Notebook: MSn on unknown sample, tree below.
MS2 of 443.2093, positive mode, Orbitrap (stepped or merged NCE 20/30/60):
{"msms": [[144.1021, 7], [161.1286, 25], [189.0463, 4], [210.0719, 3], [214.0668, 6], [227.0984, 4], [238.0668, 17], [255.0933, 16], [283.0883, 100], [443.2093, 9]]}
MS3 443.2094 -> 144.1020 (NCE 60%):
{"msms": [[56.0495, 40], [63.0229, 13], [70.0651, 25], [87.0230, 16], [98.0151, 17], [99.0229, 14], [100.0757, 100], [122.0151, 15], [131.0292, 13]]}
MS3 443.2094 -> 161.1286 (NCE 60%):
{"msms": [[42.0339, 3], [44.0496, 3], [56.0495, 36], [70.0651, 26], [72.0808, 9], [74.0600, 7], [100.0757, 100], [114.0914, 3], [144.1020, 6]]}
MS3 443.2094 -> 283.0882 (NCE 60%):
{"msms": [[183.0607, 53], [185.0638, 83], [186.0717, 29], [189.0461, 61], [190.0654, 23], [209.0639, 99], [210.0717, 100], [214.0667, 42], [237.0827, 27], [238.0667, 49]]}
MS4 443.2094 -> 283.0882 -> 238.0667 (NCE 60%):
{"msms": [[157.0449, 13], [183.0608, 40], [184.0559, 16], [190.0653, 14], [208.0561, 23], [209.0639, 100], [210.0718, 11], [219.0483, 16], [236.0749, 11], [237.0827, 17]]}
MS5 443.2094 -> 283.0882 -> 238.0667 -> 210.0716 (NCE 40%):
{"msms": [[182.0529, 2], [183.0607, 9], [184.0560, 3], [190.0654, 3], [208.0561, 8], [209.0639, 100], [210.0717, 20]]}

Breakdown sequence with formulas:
C23H28FN4O4+ -(C16H14FN3O2)-> C7H14NO2+
C23H28FN4O4+ -(C16H11FN2O2)-> C7H17N2O2+
C23H28FN4O4+ -(C7H16N2O2)-> C16H12FN2O2+ -(CH3NO)-> C15H9FNO+ -(CO)-> C14H9FN+
Adduct	[M+H]+
Formula	C23H27FN4O4
Smiles	C1CN(CC(O)CNC(=O)c2c(C)[nH]c(C=C3C(=O)Nc4ccc(F)cc43)c2C)CCO1
